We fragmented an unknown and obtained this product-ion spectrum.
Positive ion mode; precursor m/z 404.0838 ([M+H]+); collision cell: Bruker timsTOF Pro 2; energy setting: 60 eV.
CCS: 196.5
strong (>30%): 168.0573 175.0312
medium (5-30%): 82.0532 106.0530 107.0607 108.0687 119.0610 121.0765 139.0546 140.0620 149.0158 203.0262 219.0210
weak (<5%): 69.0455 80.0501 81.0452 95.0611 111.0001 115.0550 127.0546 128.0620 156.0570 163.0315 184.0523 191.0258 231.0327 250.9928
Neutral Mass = 403.0757
Precursor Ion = C19H19ClN3O3S+
Fragments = 175.0312 C11H8Cl+, 139.0546 C11H7+, 121.0765 C7H9N2+
Formula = C19H18ClN3O3S
Rdbe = 12
Groups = sulfonamide; benzene ring; pyrrolidine; imidazole; aryl chloride
Smiles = O=S(=O)(c1ccc(Oc2ccccc2Cl)cc1)N1CCCC1c1ncc[nH]1
